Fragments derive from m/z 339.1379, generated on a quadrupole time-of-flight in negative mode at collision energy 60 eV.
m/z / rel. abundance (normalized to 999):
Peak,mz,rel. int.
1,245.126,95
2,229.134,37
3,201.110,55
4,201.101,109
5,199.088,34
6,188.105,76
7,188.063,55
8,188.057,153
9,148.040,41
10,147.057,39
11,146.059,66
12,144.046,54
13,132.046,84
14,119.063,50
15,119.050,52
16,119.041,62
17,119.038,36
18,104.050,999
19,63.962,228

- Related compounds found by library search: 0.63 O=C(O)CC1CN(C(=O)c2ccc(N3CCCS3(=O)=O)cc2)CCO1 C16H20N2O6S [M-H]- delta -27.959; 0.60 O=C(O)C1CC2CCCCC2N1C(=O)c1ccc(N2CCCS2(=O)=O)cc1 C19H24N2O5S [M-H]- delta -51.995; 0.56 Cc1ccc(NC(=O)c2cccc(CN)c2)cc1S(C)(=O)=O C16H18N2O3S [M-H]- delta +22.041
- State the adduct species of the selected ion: [M-H]-
- Which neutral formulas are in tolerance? C16H24N2O4S (-1.5 ppm), C14H23F3N2O2S (+5.7 ppm), C14H21FN6OS (-8.8 ppm), C11H21F5N2O4 (+8.9 ppm), C9H18F2N8O4 (+9.6 ppm); 59 CHNOPSFCl formulas within 10 ppm
- Provide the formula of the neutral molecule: C16H24N2O4S
- Report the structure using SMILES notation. CC(C)CC(CO)NC(=O)c1ccc(N2CCCS2(=O)=O)cc1
